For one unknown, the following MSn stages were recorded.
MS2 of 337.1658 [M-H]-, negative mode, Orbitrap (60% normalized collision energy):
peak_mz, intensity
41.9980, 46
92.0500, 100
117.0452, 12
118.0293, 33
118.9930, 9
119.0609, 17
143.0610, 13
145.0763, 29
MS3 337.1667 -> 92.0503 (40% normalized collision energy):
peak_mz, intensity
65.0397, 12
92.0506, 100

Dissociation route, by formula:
C19H21N4O2- -(C13H15N3O2)-> C6H6N-
Top-ranked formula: C19H22N4O2
Predicted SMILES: CCNC(=O)c1ccc(NC(=O)N2CCCC2c2cccnc2)cc1
